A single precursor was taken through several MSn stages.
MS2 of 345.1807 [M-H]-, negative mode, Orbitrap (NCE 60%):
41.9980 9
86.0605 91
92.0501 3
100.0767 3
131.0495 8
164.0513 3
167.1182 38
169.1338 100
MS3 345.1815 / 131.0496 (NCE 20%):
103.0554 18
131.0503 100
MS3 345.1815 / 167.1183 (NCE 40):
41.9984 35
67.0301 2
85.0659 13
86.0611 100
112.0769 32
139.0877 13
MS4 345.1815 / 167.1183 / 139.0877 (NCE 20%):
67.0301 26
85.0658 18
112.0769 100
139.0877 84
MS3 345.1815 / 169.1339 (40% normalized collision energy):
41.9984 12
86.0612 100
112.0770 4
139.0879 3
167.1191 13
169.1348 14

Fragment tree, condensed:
C19H25N2O4-, minus C10H18N2O3 gives C9H7O-
C19H25N2O4-, minus C10H10O3 gives C9H15N2O-, minus C2H4 gives C7H11N2O-
C19H25N2O4-, minus C10H8O3 gives C9H17N2O-
Assigned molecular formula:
C19H26N2O4
Deduced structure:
c1cccc(CCC(=O)N2CCCC(NC(=O)C(C)C)C2)c1C(=O)O
